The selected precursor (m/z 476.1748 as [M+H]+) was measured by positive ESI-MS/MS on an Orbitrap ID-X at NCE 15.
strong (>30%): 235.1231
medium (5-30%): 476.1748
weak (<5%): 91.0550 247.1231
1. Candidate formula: C25H25N5O3S
2. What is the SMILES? NS(=O)(=O)c1cccc(CNC(=O)NCc2cn(Cc3ccccc3)nc2-c2ccccc2)c1
